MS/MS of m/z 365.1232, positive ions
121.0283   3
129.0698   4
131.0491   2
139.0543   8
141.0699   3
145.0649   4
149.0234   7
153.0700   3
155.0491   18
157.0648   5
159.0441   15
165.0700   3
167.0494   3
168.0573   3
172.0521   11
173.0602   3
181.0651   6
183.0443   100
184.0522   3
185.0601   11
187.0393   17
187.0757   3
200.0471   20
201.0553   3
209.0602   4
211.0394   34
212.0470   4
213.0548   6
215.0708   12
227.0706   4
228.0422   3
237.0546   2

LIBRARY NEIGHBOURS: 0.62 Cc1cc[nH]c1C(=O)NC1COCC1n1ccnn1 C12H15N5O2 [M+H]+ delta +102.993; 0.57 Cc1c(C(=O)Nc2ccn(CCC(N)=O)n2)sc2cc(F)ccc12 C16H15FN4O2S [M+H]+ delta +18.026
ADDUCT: [M+H]+
FORMULA: C18H20O8
FRAGMENTS: 215.0708 C13H11O3+; 211.0394 C13H7O3+; 200.0471 C12H8O3+; 187.0393 C11H7O3+; 185.0601 C12H9O2+; 183.0443 C12H7O2+; 159.0441 C10H7O2+; 155.0491 C11H7O+
CLASS: Indanones
SMILES: O1C(CC(=O)OC)CC2(C(=O)c3c(O)cccc3C2(O)C(=O)OC)C1C
INSTRUMENT: Orbitrap ID-X
COLLISION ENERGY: NCE 60
